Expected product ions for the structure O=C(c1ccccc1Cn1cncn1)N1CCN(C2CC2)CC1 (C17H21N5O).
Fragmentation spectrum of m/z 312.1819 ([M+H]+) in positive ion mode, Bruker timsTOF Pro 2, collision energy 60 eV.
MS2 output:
```
{77.0393, 11}
{89.0389, 2}
{91.0547, 100}
{103.0546, 4}
{104.0495, 9}
{104.0547, 2}
{105.0334, 3}
{115.0535, 4}
{116.0501, 8}
{119.0496, 32}
{131.0602, 3}
{132.0452, 45}
{146.0607, 5}
{159.0560, 17}
{160.0766, 5}
{186.0666, 5}
```
